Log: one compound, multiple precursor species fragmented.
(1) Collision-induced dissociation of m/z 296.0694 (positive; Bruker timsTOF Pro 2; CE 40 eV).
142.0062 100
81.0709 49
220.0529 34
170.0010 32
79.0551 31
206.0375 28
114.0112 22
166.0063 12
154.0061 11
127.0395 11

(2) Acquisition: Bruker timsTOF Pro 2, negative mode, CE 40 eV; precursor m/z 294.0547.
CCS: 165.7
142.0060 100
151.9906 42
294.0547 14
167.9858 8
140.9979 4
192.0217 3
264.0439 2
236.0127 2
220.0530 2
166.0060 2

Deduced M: 313.0727 from 296.0694 as [M+H-H2O]+; 313.0725 from 294.0547 as [M-H-H2O]-.
1. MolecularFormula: C14H16ClNO5
2. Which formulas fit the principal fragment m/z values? from the [M-H-H2O]- precursor, 192.0217 C10H7ClNO-, 167.9858 C7H3ClNO2-, 151.9906 C7H3ClNO-, 142.0060 C6H5ClNO-
3. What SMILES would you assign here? N(C(=O)C1(CC(=O)O)CCOCC1)c1cccc(Cl)c1O
